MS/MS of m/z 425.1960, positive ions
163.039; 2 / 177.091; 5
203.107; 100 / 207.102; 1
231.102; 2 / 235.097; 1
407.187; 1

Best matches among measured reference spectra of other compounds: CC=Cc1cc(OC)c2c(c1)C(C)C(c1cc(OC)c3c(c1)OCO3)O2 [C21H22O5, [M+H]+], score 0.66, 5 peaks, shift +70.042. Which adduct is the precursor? [M+H]+. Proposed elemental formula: C25H28O6. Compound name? Dihydromunduletone. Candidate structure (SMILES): COc1c(CC(=O)c2cc3c(cc2O)OC(C)(C)C(O)C3)ccc2c1C=CC(C)(C)O2. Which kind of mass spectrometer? Orbitrap ID-X. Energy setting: 30% (normalized).
